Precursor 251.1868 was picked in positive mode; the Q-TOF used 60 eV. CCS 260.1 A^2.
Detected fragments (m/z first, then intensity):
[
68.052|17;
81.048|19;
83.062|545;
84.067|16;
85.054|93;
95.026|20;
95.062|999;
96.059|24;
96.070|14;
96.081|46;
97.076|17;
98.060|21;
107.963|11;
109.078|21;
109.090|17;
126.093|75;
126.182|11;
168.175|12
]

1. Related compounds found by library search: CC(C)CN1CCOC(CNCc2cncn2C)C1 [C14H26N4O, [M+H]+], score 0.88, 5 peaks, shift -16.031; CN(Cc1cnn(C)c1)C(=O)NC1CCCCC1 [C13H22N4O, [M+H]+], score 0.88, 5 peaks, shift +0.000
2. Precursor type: [M+H]+
3. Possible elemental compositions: C13H22N4O (+0.6 ppm), C10H23FN4O2 (-3.9 ppm), C12H27ClN2O (-6.7 ppm); 5 CHNOPSFCl formulas within 10 ppm
4. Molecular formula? C13H22N4O
5. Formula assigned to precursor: C13H23N4O+
6. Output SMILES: Cn1cncc1CNCC1CN(C2CC2)CCO1
